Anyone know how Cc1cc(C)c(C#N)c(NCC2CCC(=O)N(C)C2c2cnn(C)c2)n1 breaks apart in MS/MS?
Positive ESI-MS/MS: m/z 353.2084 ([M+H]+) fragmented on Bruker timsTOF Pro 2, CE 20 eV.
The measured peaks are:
minor: 175.087	163.088	353.210 | intermediate: 160.088	133.077 | dominant: 194.129	206.129
